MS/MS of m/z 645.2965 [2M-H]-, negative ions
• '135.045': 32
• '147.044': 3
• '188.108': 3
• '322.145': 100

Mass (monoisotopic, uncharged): 323.1521. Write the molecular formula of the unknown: C20H21NO3. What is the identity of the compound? 4-(1-phenylcyclobutanecarbonyl)-2,3,4,5-tetrahydro-1,4-benzoxazepin-7-ol. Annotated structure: O=C(N1CCOc2ccc(O)cc2C1)C1(c2ccccc2)CCC1. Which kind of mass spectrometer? Bruker timsTOF Pro 2. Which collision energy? stepped 20/40/60 eV. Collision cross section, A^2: 246.1.
